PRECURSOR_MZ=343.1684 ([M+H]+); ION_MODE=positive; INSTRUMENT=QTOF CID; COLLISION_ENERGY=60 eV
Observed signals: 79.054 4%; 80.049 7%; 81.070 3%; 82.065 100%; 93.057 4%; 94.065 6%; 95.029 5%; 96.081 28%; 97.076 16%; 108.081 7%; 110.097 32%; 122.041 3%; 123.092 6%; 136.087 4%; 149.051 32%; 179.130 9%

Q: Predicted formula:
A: C17H19FN6O
Q: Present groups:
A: tertiary amine; benzene ring; piperidine; aryl fluoride
Q: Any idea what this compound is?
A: 1-{[3-(2-fluorophenyl)-1,2,4-oxadiazol-5-yl]methyl}-3-[(1H-1,2,3-triazol-1-yl)methyl]piperidine
Q: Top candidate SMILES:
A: Fc1ccccc1-c1noc(CN2CCCC(Cn3ccnn3)C2)n1
